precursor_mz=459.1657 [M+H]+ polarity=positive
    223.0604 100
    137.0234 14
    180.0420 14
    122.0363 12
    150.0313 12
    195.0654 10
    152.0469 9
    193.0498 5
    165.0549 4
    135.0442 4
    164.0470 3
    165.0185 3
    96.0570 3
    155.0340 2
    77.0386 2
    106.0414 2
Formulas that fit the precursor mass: C19H23N8O4P (+1.0 ppm), C23H30ClF2O3P (-1.1 ppm), C24H26O9 (+1.6 ppm), C18H27F5N4S2 (-2.9 ppm); 143 CHNOPSFCl formulas within 5 ppm. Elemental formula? C24H26O9. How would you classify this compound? Benzenoids > Benzene and substituted derivatives > Benzophenones. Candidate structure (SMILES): c1(C(=O)c2c(OC)cc3c(c2O)C2CCCC(C)(O3)O2)c(OC)cc(OC)cc1C(=O)OC. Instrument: Orbitrap ID-X, MSn scans merged into one pseudo-MS2. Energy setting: merged NCE 15/20/40/60.
